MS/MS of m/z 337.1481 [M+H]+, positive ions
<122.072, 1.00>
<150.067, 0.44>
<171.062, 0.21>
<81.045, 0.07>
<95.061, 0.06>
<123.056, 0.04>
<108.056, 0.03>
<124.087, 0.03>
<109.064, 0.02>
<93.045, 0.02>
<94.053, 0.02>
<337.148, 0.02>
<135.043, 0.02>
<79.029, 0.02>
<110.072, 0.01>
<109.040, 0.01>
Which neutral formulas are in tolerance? C17H22FN2O2P (+1.6 ppm), C16H18F2N4O2 (+3.1 ppm), C13H25ClN4O2S (+6.4 ppm), C15H20N4O5 (-7.6 ppm), C11H21FN6O3S (+8.4 ppm); 52 CHNOPSFCl formulas within 10 ppm
Formula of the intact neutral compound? C16H18F2N4O2
Proposed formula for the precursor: C16H19F2N4O2+
Any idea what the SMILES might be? c1(CNC(=O)CN(C)c2cnccn2)cccc(OCC(F)F)c1
Instrument: Bruker timsTOF Pro 2
Which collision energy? 40 eV
Collision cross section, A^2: 168.2
